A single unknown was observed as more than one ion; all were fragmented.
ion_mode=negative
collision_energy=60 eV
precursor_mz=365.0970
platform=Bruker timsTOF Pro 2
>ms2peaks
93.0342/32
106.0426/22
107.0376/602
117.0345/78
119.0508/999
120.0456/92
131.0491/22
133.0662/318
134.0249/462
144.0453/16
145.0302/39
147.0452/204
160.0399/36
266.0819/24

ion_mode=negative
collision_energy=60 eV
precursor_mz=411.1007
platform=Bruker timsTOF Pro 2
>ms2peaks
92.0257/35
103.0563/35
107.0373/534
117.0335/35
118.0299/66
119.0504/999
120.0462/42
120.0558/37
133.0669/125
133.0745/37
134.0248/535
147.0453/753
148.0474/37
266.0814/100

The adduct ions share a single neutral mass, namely 366.1043 from 365.0970 as [M-H]-; 366.1025 from 411.1007 as [M+HCOO]-.
1. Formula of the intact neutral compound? C20H18N2O3S
2. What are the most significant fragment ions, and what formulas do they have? from the [M+HCOO]- precursor, 147.0453 C9H7O2-, 134.0248 C7H4NO2-, 133.0669 C9H9O-, 119.0504 C8H7O-, 107.0373 C6H5NO-
3. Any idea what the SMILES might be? O=C(Nc1cccc(OCc2cscn2)c1)C1COc2ccccc2C1
4. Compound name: N-{3-[(1,3-thiazol-4-yl)methoxy]phenyl}-3,4-dihydro-2H-1-benzopyran-3-carboxamide
